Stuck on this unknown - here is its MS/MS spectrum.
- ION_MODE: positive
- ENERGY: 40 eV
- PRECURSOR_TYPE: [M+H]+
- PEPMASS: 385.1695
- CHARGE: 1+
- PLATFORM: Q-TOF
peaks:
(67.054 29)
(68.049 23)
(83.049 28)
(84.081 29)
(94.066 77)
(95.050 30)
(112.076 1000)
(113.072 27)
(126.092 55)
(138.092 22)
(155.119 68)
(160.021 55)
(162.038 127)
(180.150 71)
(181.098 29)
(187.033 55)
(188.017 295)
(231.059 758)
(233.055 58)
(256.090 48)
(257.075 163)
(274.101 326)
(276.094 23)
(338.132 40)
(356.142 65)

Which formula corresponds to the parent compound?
C20H24N4O2S
Compound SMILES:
O=C1CCC(N2CCN(C(=O)c3nc(-c4ccccc4)cs3)CC2)CCN1
What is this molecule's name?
5-[4-(4-phenyl-1,3-thiazole-2-carbonyl)piperazin-1-yl]azepan-2-one
